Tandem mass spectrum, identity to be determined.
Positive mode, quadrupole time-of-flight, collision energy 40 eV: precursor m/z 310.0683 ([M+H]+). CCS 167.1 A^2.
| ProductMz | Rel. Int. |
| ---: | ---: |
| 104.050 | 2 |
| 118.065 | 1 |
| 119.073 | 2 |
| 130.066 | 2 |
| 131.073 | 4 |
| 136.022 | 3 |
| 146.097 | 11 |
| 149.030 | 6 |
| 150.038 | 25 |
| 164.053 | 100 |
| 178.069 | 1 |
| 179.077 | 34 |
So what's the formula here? C13H15N3O2S2. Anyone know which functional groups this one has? aniline nitrogen, sulfonamide, thioether, benzene ring, imidazole. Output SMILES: CC1Sc2ccccc2N(S(=O)(=O)c2c[nH]cn2)C1C.
